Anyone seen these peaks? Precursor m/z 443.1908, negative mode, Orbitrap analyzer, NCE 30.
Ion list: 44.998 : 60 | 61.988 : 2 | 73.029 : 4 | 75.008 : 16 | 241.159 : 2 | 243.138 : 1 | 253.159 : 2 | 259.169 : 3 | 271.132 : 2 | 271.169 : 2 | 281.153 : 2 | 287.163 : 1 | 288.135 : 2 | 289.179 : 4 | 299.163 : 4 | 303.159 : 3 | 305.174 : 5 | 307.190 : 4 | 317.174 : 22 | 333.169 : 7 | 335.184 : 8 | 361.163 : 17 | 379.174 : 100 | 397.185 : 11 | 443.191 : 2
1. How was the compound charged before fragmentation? [M+HCOO]-
2. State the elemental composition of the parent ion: C21H31O10-
3. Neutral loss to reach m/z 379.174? CH4O3
4. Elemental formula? C20H30O8
5. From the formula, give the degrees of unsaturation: 6
6. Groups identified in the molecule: lactone, alcohol
7. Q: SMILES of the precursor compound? CC1=C2CC3OC(=O)C(O)C4(O)C(C)C(O)C(O)C(C2(C)C(O)C(O)C1)C34C
